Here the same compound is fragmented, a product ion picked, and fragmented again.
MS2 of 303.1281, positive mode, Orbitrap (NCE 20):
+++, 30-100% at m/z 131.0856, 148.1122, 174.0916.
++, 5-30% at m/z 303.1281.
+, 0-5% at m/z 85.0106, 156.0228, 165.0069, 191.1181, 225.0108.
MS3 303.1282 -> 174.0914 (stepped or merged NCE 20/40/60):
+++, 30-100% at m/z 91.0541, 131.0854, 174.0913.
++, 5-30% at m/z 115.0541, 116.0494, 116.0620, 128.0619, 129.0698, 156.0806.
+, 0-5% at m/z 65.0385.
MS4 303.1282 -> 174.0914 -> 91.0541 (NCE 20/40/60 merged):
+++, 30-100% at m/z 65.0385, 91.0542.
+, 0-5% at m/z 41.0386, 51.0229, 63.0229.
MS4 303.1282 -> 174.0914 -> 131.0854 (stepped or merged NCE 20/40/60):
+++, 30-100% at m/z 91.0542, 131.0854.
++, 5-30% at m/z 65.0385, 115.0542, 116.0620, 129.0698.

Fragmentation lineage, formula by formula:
C15H19N4OS+ -(C4H7N3S)-> C11H12NO+ -(C4H5NO)-> C7H7+
C15H19N4OS+ -(C4H7N3S)-> C11H12NO+ -(CHNO)-> C10H11+
Adduct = [M+H]+
Formula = C15H18N4OS
Smiles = c1snnc1C(C)NC(=O)N1Cc2ccccc2CC1C
